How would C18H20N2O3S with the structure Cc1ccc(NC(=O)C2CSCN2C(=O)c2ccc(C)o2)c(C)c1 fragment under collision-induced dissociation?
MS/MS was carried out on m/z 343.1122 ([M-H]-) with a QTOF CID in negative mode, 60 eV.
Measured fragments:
# faint
108.0450 [C6H6NO-] 141.0081
# moderate
93.0335 [C6H5O-]
# intense
81.0349 [C5H5O-] 84.9758 [C3HOS-] 120.0829 [C8H10N-]
